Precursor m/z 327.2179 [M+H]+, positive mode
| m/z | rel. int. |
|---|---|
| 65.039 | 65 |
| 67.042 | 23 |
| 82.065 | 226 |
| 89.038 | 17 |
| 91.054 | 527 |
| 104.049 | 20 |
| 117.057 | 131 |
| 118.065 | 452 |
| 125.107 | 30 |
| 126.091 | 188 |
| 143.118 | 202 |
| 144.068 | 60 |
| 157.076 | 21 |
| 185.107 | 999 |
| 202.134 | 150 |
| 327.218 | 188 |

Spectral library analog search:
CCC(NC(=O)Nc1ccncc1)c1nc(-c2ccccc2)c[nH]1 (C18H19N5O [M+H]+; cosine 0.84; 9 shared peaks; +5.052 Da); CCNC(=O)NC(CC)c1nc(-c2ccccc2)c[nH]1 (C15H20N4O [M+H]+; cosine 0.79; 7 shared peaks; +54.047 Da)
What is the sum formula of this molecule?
C19H26N4O
Which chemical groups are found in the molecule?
amide; secondary amine; benzene ring; pyrrolidine; imidazole
Structure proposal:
C(CC(=O)NC(CC)c1ncc(-c2ccccc2)[nH]1)C1CCNC1
MS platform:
Orbitrap ID-X, MSn scans merged into one pseudo-MS2
CE:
merged NCE 20/30/40/60
